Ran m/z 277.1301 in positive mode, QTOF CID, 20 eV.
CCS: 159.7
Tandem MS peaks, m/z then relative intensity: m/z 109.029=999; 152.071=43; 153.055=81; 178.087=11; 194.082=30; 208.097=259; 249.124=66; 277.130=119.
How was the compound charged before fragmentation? [M+H]+. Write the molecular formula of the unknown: C13H16N4O3. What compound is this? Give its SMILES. Cc1cc(C(=O)N2CCOC(Cn3ccnn3)C2)co1. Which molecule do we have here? 4-(5-methylfuran-3-carbonyl)-2-[(1H-1,2,3-triazol-1-yl)methyl]morpholine.
